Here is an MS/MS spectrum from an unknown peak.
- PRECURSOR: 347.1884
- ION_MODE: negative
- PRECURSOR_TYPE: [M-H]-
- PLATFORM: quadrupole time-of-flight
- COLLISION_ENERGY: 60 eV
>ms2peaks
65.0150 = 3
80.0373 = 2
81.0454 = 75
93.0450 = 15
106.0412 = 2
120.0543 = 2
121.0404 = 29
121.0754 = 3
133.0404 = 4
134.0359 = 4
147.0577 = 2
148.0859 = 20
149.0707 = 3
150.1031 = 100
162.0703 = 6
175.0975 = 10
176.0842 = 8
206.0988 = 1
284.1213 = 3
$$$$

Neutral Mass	348.1950
Formula	C21H24N4O
Smiles	CC(NC(=O)c1c[nH]nc1C1CCCNC1)c1cccc2ccccc12
